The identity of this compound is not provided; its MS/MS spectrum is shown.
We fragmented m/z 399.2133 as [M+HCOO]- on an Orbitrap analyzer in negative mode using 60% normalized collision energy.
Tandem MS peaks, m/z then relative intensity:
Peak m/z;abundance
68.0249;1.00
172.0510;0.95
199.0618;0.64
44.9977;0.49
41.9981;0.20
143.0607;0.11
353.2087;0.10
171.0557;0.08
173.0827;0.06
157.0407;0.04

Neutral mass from [M+HCOO]-: 399.2133 - 44.9982 = 354.2151 Da.
Neutral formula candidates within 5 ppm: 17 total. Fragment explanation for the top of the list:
C14H26F4N6 -1.2 ppm, 46%
C12H31N6O4P +1.9 ppm, 46%
C11H30N8O3S -3.0 ppm, 49%
C11H27FN8O4 +3.3 ppm, 46%
C19H26N6O -4.8 ppm, 100%
In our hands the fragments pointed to C19H26N6O: -4.8 ppm, RDBE 10.
Which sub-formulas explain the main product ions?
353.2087 C19H25N6O-, loss of formic acid from the adduct (CH2O2)
199.0618 C10H7N4O-, loss of C10H20N2O2
173.0827 C9H9N4-, loss of C11H18N2O3
143.0607 C9H7N2-, loss of C11H20N4O3
68.0249 C2H2N3-, loss of C18H25N3O3
41.9981 CNO-, loss of C19H27N5O2; cyanate
Confirmed: O=C(Nc1cccc(Cn2cncn2)c1)N1CCCC(N2CCCC2)C1 (C19H26N6O).
